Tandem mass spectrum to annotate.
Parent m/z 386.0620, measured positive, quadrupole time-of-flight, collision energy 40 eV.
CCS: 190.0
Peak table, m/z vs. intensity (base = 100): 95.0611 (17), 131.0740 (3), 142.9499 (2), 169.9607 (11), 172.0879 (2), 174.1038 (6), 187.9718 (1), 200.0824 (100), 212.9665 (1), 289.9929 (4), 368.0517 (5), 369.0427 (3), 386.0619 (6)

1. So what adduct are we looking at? [M+H]+
2. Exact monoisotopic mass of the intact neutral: 385.0538
3. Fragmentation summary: 368.0517 C17H15BrN5+; 200.0824 C11H10N3O+; 174.1038 C10H12N3+; 169.9607 C6H5BrN+; 95.0611 C5H7N2+
4. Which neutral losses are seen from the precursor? H2O (water) to 368.0517
5. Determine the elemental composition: C17H16BrN5O
6. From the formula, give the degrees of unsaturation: 12
7. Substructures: amide, pyridine, pyrazole, aryl bromide
8. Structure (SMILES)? Cc1cc(C)n(-c2ccc(C(=O)Nc3ccc(Br)c(C)n3)cn2)n1
